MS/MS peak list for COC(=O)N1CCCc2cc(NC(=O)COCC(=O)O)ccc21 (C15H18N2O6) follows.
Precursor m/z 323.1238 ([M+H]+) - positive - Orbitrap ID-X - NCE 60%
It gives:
strong (>30%): 187.0865 [C11H11N2O+] 159.0915 [C10H11N2+] 147.0915 [C9H11N2+] 219.1128 [C12H15N2O2+]
medium (5-30%): 217.0972 [C12H13N2O2+] 160.0996 [C10H12N2+] 187.0500 [C10H7N2O2+] 132.0806 [C9H10N+] 145.0759 [C9H9N2+] 130.0651 [C9H8N+] 206.1050 [C11H14N2O2+]
weak (<5%): 188.0941 [C11H12N2O+] 131.0728 [C9H9N+] 170.0600 [C11H8NO+] 172.0629 [C10H8N2O+] 144.0807 [C10H10N+] 159.0553 [C9H7N2O+] 160.0757 [C10H10NO+] 205.0973 [C11H13N2O2+] 146.0838 [C9H10N2+]
